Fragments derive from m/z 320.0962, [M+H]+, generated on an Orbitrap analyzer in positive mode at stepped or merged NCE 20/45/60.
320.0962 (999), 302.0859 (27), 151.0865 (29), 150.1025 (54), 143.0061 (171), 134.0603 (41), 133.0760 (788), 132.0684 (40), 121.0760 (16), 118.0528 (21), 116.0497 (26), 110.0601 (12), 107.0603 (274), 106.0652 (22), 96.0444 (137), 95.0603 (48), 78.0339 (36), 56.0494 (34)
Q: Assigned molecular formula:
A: C16H15ClFN3O
Q: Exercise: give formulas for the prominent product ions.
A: 150.1025 C8H12N3+, 143.0061 C7H5ClF+, 133.0760 C8H9N2+, 107.0603 C6H7N2+, 96.0444 C5H6NO+
Q: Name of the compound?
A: 2-(2-chloro-6-fluorophenyl)-N-[1-(pyridin-2-yl)azetidin-3-yl]acetamide
Q: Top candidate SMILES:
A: O=C(Cc1c(F)cccc1Cl)NC1CN(c2ccccn2)C1
